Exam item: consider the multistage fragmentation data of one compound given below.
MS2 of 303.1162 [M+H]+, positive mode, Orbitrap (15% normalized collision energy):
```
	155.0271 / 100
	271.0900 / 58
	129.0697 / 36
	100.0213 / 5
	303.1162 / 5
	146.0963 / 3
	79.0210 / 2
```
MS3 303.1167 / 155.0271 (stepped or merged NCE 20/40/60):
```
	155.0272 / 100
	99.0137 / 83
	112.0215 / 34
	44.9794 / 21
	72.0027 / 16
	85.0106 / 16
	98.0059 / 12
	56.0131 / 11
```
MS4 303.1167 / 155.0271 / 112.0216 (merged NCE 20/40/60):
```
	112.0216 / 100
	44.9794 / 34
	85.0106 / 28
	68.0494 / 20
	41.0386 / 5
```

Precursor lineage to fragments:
C16H19N2O2S+, minus C10H12O gives C6H7N2OS+, minus CHNO gives C5H6NS+
{"formula": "C16H18N2O2S", "smiles": "c1(NC(=O)NCC2(OC)Cc3ccccc3C2)cccs1"}
